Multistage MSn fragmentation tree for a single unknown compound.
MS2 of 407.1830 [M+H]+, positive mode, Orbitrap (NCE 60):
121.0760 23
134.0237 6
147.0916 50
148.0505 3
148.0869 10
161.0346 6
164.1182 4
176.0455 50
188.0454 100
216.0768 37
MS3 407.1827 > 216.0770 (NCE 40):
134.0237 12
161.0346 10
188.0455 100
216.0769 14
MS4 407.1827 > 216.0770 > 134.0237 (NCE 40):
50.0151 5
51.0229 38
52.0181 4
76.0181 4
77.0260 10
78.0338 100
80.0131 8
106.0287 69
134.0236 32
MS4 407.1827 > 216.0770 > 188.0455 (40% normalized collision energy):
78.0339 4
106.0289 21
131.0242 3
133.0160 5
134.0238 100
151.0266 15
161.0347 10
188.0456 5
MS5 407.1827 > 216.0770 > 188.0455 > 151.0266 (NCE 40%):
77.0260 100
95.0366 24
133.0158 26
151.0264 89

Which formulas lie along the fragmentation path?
C21H23N6O3+ -(C10H13N3O)-> C11H10N3O2+ -(C2H4)-> C9H6N3O2+
1. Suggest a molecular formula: C21H22N6O3
2. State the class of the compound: Organoheterocyclic compounds > Diazinanes > Piperazines
3. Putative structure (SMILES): O=C(CCCn1ncn2c(cc3occc32)c1=O)N1CCN(c2ccccn2)CC1
4. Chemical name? 7-{4-OXO-4-[4-(2-PYRIDYL)PIPERAZINO]BUTYL}FURO[2',3':4,5]PYRROLO[1,2-D][1,2,4]TRIAZIN-8(7H)-ONE
